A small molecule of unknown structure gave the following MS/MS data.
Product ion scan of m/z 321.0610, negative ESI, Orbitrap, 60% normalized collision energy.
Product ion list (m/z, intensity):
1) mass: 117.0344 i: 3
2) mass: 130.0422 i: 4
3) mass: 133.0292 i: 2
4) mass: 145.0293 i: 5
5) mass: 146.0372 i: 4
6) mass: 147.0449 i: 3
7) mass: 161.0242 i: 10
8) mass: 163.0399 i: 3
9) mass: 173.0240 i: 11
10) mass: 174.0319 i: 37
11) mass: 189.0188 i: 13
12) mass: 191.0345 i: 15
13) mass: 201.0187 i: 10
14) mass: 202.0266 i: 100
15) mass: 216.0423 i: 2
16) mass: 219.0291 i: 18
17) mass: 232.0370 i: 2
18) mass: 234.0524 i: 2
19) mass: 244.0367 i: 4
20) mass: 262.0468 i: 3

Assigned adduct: [M-H]-. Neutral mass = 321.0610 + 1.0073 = 322.0683 Da.
Q: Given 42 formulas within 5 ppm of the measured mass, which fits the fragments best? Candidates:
C13H16F2O5S -1.2 ppm, 95%
C9H15N4O7P +1.4 ppm, 100%
C15H14O8 -1.8 ppm, 99%
C16H15FO4S +2.4 ppm, 91%
Result: C15H14O8 (-1.8 ppm, RDBE 9). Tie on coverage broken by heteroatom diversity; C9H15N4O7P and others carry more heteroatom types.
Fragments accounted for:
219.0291 C11H7O5-, loss of C4H6O3
202.0266 C11H6O4-, loss of C4H7O4
191.0345 C10H7O4-, loss of C5H6O4
189.0188 C10H5O4-, loss of C5H8O4
174.0319 C10H6O3-, loss of C5H7O5
Likely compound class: Organoheterocyclic compounds > Benzopyrans > 1-benzopyrans
Match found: C15H14O8 / COC(=O)c1c(O)c(O)cc2oc3c(c(=O)c12)COC(C)(O)C3
